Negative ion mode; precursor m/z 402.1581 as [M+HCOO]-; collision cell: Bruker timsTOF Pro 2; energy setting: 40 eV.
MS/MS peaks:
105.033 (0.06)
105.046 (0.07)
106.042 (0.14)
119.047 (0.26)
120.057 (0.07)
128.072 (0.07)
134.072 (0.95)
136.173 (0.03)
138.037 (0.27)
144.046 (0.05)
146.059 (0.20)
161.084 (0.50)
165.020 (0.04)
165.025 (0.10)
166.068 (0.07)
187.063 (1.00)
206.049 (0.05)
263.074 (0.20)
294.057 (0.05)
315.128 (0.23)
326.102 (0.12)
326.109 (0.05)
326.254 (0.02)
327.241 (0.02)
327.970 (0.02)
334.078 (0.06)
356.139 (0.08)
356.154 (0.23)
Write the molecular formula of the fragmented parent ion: C19H21FN5O4-
Which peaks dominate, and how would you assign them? 356.154 C18H19FN5O2-; 326.109 C16H13FN5O2-; 187.063 C9H7N4O-; 166.068 C9H9FNO-; 161.084 C8H9N4-; 138.037 C7H5FNO-; 120.057 C6H6N3-; 105.033 C7H5O-
Calculated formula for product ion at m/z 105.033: C7H5O-
Can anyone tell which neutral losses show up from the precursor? CH2O2 (formic acid from the adduct) to 356.154
Suggest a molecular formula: C18H20FN5O2
What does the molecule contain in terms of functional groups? amide; benzene ring; pyrazole; aryl fluoride
Please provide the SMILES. CCOc1ccc(CNC(=O)c2cn(C)nc2-c2cnn(C)c2)cc1F
Give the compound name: N-[(4-ethoxy-3-fluorophenyl)methyl]-1,1'-dimethyl-1H,1'H-[3,4'-bipyrazole]-4-carboxamide
